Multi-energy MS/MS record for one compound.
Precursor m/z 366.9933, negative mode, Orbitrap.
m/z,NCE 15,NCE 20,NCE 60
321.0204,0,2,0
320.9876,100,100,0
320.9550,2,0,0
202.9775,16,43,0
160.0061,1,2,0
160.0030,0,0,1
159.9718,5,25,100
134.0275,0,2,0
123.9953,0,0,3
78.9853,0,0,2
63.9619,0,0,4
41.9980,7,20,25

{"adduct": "[M+HCOO]-", "fragments": "320.9876 C11H11Cl2N2O3S-; 41.9980 CNO-", "formula": "C11H12Cl2N2O3S", "smiles": "O=C(Nc1ccc(Cl)c(Cl)c1)NC1CCS(=O)(=O)C1", "name": "1-(3,4-dichlorophenyl)-3-(1,1-dioxidotetrahydrothiophen-3-yl)urea"}
